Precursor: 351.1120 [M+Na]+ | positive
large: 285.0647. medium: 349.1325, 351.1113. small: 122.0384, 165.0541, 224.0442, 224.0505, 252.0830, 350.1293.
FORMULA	C18H17FN2O3
FRAGMENTS	285.0647 C13H11FN2NaO3+
SMILES	C1(=O)C2C3C=CC(C3)C2C(=O)N1CC(=O)NCc1cccc(F)c1
INSTRUMENT	Bruker timsTOF Pro 2
COLLISION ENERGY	20/40/60 eV combined
CCS	181.2
